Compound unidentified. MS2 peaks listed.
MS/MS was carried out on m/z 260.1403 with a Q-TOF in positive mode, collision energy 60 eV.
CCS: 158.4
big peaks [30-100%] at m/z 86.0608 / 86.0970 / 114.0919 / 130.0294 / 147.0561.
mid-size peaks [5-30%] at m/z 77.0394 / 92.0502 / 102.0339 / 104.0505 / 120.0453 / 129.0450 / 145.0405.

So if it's [M+H]+, the molecule itself is 260.1403 - 1.0073 = 259.1330 Da.
Accurate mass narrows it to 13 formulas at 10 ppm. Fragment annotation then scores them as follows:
C11H18FN3O3 -0.8 ppm, 50%
C14H17N3O2 +3.7 ppm, 100%
C9H18ClN7 +7.0 ppm, 55%
C7H14FN9O +9.6 ppm, 96%
Selected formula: C14H17N3O2 (error +3.7 ppm, RDBE 8).
So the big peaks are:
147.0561 C8H7N2O+, loss of C6H11NO
145.0405 C8H5N2O+, loss of C6H13NO
130.0294 C8H4NO+, loss of C6H14N2O
129.0450 C8H5N2+, loss of C6H13NO2
114.0919 C6H12NO+, loss of C8H6N2O
86.0970 C5H12N+, loss of C9H6N2O2
86.0608 C4H8NO+, loss of C10H10N2O
77.0394 C6H5+, loss of C8H13N3O2; phenyl
The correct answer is N-ethyl-N-methyl-3-(4-oxo-3,4-dihydroquinazolin-3-yl)propanamide, C14H17N3O2, SMILES N(C)(CC)C(=O)CCn1cnc2ccccc2c1=O.
